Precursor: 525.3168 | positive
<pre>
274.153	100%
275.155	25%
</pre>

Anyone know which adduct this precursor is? [2M+Na]+
Molecular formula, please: C13H21N3O2
What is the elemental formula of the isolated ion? C26H42N6NaO4+
MS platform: Bruker timsTOF Pro 2
CE: 40 eV
Collision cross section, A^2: 246.5
